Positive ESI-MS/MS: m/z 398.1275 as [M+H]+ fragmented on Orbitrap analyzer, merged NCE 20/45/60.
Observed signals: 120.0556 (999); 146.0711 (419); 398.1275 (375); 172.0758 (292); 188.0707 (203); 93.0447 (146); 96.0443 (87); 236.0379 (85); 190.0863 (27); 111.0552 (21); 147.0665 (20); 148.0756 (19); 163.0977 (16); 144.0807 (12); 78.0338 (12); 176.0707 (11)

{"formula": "C19H19N5O3S", "groups": "lactam; sulfonamide; benzene ring; pyridine", "smiles": "CC(NS(=O)(=O)c1cc2c3c(c1)CC(=O)N3CCC2)c1nnc2ccccn12"}
